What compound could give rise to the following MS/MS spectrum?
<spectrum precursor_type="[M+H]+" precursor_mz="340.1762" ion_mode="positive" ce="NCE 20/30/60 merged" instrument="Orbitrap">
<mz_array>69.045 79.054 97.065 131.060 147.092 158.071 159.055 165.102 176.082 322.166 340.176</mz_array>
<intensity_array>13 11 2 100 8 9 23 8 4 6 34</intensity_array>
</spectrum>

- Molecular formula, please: C18H21N5O2
- Structure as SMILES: O=C(Cc1c[nH]c2cccnc12)NC1CC(Cn2cccn2)CC1O
